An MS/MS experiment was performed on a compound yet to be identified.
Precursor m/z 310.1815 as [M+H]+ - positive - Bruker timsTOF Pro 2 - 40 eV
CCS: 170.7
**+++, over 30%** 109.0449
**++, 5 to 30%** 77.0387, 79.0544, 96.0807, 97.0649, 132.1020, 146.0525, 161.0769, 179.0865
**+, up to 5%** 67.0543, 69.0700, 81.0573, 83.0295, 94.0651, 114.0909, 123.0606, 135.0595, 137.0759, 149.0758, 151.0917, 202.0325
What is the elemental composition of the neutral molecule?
C17H24FNO3
Suggested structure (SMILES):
CC(CC(=O)NC1CC(CO)(CO)C1)Cc1cccc(F)c1
